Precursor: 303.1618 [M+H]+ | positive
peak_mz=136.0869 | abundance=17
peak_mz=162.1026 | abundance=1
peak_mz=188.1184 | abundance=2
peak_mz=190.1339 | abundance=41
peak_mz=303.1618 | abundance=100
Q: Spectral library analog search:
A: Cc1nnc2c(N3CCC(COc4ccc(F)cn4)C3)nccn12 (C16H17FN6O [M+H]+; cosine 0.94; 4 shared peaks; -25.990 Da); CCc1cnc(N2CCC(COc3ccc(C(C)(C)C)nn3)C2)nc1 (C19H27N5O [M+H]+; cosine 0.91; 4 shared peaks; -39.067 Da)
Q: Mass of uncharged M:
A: 302.1543
Q: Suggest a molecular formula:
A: C16H19FN4O
Q: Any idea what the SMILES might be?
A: Cc1cc(C)nc(N2CCC(COc3ccc(F)cn3)C2)n1
Q: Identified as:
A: 2-(3-{[(5-fluoropyridin-2-yl)oxy]methyl}pyrrolidin-1-yl)-4,6-dimethylpyrimidine
Q: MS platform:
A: Orbitrap ID-X
Q: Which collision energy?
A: 20% (normalized)
